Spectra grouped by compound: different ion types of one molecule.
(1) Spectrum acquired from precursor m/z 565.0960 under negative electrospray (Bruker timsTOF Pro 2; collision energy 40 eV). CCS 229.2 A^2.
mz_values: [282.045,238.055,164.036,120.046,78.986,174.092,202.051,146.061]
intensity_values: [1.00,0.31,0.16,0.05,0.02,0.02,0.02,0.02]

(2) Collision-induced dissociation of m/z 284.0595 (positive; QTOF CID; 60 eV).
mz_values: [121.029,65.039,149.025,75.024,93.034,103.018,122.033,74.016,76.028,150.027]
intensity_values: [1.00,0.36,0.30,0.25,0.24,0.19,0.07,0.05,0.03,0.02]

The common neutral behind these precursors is 283.0516 from 565.0960 as [2M-H]-, 283.0522 from 284.0595 as [M+H]+.
1. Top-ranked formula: C12H13NO5S
2. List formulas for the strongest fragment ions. from the [2M-H]- precursor, 282.045 C12H12NO5S-; 238.055 C11H12NO3S-; 164.036 C8H6NO3-; 120.046 C7H6NO-
3. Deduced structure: O=C(O)c1cccc(C(=O)NC2CCS(=O)(=O)C2)c1
